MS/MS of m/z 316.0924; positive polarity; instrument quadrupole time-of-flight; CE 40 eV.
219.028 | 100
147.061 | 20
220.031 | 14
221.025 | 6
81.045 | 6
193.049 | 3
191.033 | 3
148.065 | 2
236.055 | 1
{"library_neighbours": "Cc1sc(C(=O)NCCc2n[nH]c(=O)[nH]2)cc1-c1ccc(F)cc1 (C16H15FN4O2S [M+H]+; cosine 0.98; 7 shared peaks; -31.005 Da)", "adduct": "[M+H]+", "formula": "C16H14FN3OS", "fragments": "219.028 C12H8FOS+; 81.045 C4H5N2+", "smiles": "Cc1sc(C(=O)NCc2ncc[nH]2)cc1-c1ccc(F)cc1"}
